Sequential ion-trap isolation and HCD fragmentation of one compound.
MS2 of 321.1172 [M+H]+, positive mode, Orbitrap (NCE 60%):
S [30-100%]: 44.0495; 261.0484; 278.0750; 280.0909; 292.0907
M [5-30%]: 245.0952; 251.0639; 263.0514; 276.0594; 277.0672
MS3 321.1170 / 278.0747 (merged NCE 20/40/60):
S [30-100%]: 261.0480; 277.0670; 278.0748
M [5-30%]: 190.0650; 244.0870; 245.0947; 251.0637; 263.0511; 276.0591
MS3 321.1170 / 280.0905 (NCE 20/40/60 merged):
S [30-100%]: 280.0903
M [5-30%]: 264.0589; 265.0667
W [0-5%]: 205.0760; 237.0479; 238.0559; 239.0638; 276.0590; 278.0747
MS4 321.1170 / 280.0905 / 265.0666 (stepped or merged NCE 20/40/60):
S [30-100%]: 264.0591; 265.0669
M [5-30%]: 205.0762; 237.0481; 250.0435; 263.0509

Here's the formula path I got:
C18H17N4S+, minus C2H5N gives C16H12N3S+
C18H17N4S+, minus C2H3N gives C16H14N3S+, minus CH3 gives C15H11N3S+
Best-fit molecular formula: C18H16N4S. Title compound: 3-amino-6-methyl-4-phenyl-5,6,7,8-tetrahydrothieno[2,3-b][1,6]naphthyridine-2-carbonitrile. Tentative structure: CN1CCc2nc3sc(C#N)c(N)c3c(-c3ccccc3)c2C1.
